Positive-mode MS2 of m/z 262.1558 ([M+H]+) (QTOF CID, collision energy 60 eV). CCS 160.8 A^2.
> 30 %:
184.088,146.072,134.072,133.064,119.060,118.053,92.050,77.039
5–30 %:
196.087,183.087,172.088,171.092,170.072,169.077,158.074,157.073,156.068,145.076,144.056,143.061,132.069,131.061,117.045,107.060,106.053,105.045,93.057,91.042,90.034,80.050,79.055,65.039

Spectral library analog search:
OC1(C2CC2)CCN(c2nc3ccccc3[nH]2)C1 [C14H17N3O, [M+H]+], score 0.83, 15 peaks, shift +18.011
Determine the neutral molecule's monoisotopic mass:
261.1477
Possible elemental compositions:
C7H19N9S (+0.4 ppm), C14H19N3O2 (+3.1 ppm), C9H20ClN7 (+6.3 ppm), C7H16FN9O (+9.0 ppm), C11H23N3O2S (-9.9 ppm); 9 CHNOPSFCl formulas within 10 ppm
Give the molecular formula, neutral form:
C14H19N3O2
Major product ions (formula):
134.072 C7H8N3+, 119.060 C7H7N2+, 118.053 C7H6N2+, 92.050 C6H6N+, 77.039 C6H5+
What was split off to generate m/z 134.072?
C7H12O2
Which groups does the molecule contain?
methoxy; benzene ring; imidazole
Q: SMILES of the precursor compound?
COC1(CNc2nc3ccccc3[nH]2)CCOCC1
